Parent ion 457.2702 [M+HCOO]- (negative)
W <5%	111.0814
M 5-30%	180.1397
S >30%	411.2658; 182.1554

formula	C25H36N2O3
rdbe	9
smiles	CC1CCC(O)C(C2CCCN2C(=O)C(=O)NC2CCCC(c3ccccc3)C2)C1
instrument	Bruker timsTOF Pro 2
collision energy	stepped 20/40/60 eV
ccs	215.3
